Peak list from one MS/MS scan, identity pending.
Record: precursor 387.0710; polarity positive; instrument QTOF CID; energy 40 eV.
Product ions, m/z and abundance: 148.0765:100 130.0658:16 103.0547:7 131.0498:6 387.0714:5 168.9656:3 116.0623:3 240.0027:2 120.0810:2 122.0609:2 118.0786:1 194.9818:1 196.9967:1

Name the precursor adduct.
[M+H]+
Anyone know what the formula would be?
C19H19BrN2O2
Proposed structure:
O=C(NC1CCCc2[nH]c(=O)ccc21)C1(c2cccc(Br)c2)CC1
